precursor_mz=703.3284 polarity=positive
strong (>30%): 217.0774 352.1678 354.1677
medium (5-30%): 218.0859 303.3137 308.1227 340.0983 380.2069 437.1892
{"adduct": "[2M+H]+", "formula": "C19H26ClNO3", "fragments": "352.1678 C19H27ClNO3+", "smiles": "CCCC1(CO)CCN(C(=O)c2ccc(OC3CCC3)cc2Cl)C1", "name": "[1-(2-chloro-4-cyclobutoxybenzoyl)-3-propylpyrrolidin-3-yl]methanol", "instrument": "Bruker timsTOF Pro 2", "collision_energy": "40 eV", "ccs": "268.9"}
